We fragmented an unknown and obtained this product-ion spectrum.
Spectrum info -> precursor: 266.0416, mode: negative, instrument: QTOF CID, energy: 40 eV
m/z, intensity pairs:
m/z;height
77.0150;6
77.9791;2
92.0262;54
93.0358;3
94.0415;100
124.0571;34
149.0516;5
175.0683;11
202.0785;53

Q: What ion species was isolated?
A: [M-H]-
Q: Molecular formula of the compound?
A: C11H10FN3O2S
Q: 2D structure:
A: Cc1cc(F)cc(S(=O)(=O)Nc2ncccn2)c1
Q: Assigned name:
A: 3-fluoro-5-methyl-N-(pyrimidin-2-yl)benzene-1-sulfonamide
